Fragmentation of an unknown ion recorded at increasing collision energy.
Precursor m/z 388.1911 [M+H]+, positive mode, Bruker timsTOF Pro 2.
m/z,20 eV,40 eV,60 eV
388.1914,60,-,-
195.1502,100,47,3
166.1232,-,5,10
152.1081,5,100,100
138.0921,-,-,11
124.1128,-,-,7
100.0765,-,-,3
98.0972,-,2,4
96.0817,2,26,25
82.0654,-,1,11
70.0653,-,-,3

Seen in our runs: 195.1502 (C11H19N2O+) tops the low-energy scan, 152.1081 (C9H14NO+) tops the high-energy scan.
1. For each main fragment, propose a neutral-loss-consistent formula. 195.1502 C11H19N2O+, 166.1232 C10H16NO+, 152.1081 C9H14NO+, 138.0921 C8H12NO+, 96.0817 C6H10N+, 82.0654 C5H8N+
2. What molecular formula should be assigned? C20H26ClN5O
3. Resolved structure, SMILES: Cn1c(CN2CCC(N3CCCCC3=O)CC2)nnc1-c1ccc(Cl)cc1
4. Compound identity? 1'-{[5-(4-chlorophenyl)-4-methyl-4H-1,2,4-triazol-3-yl]methyl}-[1,4'-bipiperidin]-2-one
